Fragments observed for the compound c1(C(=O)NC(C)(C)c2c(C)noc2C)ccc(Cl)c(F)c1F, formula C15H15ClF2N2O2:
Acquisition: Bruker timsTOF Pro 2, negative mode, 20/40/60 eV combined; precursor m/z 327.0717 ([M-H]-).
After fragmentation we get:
**TALL, above 30% of base peak** 146.9824 [C6H2ClF2-]
**MEDIUM, 5-30%** 126.9759 [C6HClF-]; 189.9883 [C7H3ClF2NO-]; 327.0726 [C15H14ClF2N2O2-]
**SHORT, below 5%** 111.0053 [C6HF2-]
Collision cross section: 170.5
